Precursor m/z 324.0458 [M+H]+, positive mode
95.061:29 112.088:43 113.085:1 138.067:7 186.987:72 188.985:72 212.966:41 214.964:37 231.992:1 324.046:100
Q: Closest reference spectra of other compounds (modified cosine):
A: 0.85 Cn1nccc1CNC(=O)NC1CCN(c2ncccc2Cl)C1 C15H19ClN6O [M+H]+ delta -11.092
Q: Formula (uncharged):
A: C12H14BrN5O
Q: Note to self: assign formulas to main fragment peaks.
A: 212.966 C7H6BrN2O+, 186.987 C6H8BrN2+, 112.088 C5H10N3+
Q: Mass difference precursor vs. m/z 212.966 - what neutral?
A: C5H9N3
Q: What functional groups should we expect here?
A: urea; pyridine; pyrazole; aryl bromide
Q: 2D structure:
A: Cc1nc(NC(=O)NCCc2cn[nH]c2)ccc1Br
Q: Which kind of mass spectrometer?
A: Bruker timsTOF Pro 2
Q: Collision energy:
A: 20 eV
Q: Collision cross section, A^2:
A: 163.6
